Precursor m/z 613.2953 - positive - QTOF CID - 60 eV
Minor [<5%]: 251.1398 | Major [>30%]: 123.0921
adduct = [2M+Na]+
formula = C14H21N3O4
fragments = 123.0921 C7H11N2+
smiles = COCC1(C(N)=O)CCCN1C(=O)c1cc(C(C)C)no1
